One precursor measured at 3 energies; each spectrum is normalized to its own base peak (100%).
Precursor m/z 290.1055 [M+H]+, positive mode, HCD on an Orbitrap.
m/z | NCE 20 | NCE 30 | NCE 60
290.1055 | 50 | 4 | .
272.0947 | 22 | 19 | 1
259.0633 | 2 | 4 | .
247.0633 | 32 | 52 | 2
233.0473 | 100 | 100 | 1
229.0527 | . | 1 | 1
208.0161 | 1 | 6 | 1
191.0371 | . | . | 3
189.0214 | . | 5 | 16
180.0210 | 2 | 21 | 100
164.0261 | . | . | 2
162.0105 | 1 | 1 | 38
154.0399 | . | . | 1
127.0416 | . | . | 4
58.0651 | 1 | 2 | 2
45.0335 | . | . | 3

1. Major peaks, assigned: 272.0947 C15H15ClN3+, 247.0633 C13H12ClN2O+, 233.0473 C12H10ClN2O+, 189.0214 C10H6ClN2+, 162.0105 C9H5ClN+
2. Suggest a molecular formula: C15H16ClN3O
3. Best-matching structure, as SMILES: CN1CCN(C(=O)c2cc(Cl)c3ccccc3n2)CC1
